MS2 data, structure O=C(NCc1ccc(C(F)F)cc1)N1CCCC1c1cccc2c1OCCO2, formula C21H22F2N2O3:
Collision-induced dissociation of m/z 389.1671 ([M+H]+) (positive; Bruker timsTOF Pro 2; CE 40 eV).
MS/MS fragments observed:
- TALL: 189.092
- MEDIUM: 70.066 [C4H8N+] / 117.070 / 141.052 [C8H7F2+] / 145.066 / 149.061 / 174.068
- SHORT: 133.066 / 163.040 / 206.118
Collision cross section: 189.3
